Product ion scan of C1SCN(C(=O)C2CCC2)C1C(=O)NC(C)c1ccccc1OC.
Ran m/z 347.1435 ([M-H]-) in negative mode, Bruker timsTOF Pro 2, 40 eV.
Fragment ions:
30-100%: 116.017 / 124.076 / 219.115 / 236.075 | 5-30%: 93.034 / 107.050 / 119.049 / 124.080 / 142.032 / 232.134 | 0-5%: 110.026 / 119.055 / 200.108
CCS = 182.5
